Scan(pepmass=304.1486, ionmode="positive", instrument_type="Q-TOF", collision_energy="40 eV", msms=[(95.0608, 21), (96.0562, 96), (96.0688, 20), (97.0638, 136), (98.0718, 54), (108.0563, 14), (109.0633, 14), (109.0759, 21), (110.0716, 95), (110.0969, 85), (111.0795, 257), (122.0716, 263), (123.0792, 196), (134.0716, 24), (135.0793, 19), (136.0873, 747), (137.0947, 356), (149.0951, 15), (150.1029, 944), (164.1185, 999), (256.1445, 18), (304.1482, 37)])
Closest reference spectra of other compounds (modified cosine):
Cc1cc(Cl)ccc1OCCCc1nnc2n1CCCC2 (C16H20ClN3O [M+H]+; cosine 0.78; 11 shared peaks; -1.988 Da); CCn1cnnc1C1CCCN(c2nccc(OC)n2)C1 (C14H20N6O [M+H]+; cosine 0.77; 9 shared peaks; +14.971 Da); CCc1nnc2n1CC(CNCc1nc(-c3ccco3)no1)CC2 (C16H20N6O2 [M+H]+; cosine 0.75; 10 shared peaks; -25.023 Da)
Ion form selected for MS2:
[M+H]+
Candidate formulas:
C10H20F3N3O4 (+2.4 ppm), C16H21N3OS (+2.6 ppm), C11H21F4N3S (+6.9 ppm), C10H21ClF3N5 (-8.0 ppm), C13H25N3OS2 (-8.5 ppm); 29 CHNOPSFCl formulas within 10 ppm
Molecular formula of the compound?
C16H21N3OS
Assign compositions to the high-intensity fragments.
164.1185 C9H14N3+; 150.1029 C8H12N3+; 136.0873 C7H10N3+
Give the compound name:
3-{[(2-methoxyphenyl)sulfanyl]methyl}-5H,6H,7H,8H,9H,10H-[1,2,4]triazolo[4,3-a]azocine
Inferred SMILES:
COc1ccccc1SCc1nnc2n1CCCCCC2
